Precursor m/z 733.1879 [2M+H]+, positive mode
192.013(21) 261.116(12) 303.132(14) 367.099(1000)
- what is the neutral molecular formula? C17H14N6O2S
- Which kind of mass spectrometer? Bruker timsTOF Pro 2
- Energy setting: 40 eV
